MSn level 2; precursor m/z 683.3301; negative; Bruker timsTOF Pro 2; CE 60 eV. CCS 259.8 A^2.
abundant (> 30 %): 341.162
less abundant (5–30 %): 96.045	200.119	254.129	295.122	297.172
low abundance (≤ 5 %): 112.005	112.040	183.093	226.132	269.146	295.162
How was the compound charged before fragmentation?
[2M-H]-
neutral_monoisotopic_mass:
342.1692
Assigned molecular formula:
C18H22N4O3
Which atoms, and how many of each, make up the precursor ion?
C36H43N8O6-
What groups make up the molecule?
carboxylic acid; amide; secondary amine; benzene ring; pyrrolidine; pyrazole
Best-matching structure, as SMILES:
Cc1cc(C)cc(-n2nc(NC(=O)C3CCC(C(=O)O)N3)cc2C)c1
Identify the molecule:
(2S,5R)-5-{[1-(3,5-dimethylphenyl)-5-methyl-1H-pyrazol-3-yl]carbamoyl}pyrrolidine-2-carboxylic acid
